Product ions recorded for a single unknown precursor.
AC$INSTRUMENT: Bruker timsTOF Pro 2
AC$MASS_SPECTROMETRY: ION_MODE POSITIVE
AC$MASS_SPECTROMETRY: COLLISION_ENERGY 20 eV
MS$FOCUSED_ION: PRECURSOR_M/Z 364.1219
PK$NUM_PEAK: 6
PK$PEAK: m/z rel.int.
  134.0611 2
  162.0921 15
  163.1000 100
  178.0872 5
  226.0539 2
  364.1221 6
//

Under [M+H]+, neutral M equals 364.1219 - 1.0073 = 363.1146 Da.
Mass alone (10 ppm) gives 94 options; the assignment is C18H21NO5S, error +1.6 ppm, RDBE 9.
Main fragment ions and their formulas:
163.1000 C10H13NO+, loss of C8H9O4S
162.0921 C10H12NO+, loss of C8H10O4S
Interpreted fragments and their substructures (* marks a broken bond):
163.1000 *N1CC(C)Oc2cc(C)ccc21
162.0921 *N1CC(C)Oc2cc(C)ccc21
This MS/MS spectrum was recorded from COc1ccc(OC)c(S(=O)(=O)N2CC(C)Oc3cc(C)ccc32)c1, which has the formula C18H21NO5S.
Stereoisomers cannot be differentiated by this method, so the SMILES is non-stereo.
